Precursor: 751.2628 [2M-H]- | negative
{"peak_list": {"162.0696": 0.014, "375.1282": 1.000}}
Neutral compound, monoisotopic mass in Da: 376.1347. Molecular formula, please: C18H18F2N4O3. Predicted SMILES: Cn1nc(-c2ccco2)cc1NC(=O)NCc1cccc(OCC(F)F)c1. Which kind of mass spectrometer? Bruker timsTOF Pro 2. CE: 20 eV. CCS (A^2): 264.1.
